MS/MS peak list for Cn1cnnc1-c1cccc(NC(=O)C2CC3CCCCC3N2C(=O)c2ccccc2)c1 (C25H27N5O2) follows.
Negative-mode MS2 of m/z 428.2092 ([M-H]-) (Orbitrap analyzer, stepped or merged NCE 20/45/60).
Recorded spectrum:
158.059 (222) | 171.067 (109) | 173.083 (999) | 199.062 (103) | 428.211 (937)
